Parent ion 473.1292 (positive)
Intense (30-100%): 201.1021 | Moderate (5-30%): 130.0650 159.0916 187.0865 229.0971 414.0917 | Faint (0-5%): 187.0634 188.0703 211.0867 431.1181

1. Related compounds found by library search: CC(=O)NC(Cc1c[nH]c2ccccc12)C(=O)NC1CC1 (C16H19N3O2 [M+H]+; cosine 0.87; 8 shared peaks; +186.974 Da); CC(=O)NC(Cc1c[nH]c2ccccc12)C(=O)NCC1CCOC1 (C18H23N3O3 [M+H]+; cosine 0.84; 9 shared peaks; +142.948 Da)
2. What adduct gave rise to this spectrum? [M+H]+
3. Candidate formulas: C22H18F6N2O3 (-0.5 ppm), C30H20ClF3 (+2.9 ppm), C12H22F2N10O4S2 (-3.3 ppm), C20H21ClN8O2S (+4.8 ppm); 200 CHNOPSFCl formulas within 5 ppm
4. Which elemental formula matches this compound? C22H18F6N2O3
5. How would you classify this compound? Amino acids, peptides, and analogues
6. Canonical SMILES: CC(=O)NC(Cc1c[nH]c2ccccc12)C(=O)OCc1cc(C(F)(F)F)cc(C(F)(F)F)c1
7. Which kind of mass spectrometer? Orbitrap ID-X
8. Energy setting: NCE 20%
